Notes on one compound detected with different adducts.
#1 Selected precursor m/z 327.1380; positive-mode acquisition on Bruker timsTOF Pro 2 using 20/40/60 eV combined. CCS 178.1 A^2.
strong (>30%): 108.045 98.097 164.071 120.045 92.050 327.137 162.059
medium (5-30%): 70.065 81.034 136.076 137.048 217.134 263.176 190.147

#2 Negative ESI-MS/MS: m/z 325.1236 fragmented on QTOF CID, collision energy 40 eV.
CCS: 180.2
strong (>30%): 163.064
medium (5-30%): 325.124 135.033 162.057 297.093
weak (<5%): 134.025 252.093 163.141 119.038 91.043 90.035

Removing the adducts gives 326.1307 from 327.1380 as [M+H]+, 326.1309 from 325.1236 as [M-H]-.
FORMULA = C15H22N2O4S
FRAGMENTS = from the [M-H]- precursor, 297.093 C13H17N2O4S-, 163.064 C9H9NO2-, 162.057 C9H8NO2-, 135.033 C7H5NO2-, 134.025 C7H4NO2-
NAME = ethyl 4-[(azepane-1-sulfonyl)amino]benzoate
SMILES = CCOC(=O)c1ccc(NS(=O)(=O)N2CCCCCC2)cc1
